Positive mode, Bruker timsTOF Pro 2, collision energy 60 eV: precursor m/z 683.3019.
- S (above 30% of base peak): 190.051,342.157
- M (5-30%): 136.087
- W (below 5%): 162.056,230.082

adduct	[2M+H]+
neutral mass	341.1488
formula	C17H19N5O3
fragments	342.157 C17H20N5O3+; 190.051 C10H8NO3+; 136.087 C7H10N3+
smiles	Cc1nnc(CNC(=O)c2ccc3c(c2)N(C)C(=O)CO3)n1C1CC1
